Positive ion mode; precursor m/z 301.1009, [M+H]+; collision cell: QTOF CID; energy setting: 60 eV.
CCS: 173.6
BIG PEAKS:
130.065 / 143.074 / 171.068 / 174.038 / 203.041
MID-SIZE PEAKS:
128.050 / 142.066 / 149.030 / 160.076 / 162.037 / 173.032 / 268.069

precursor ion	C16H17N2O2S+
fragments	268.069 C15H12N2OS+; 203.041 C11H9NOS+; 174.038 C10H8NS+; 162.037 C9H8NS+; 130.065 C9H8N+
formula	C16H16N2O2S
groups	lactam; benzene ring; thiazole
smiles	O=C1CCc2cc(-c3csc(C4CCCO4)n3)ccc2N1
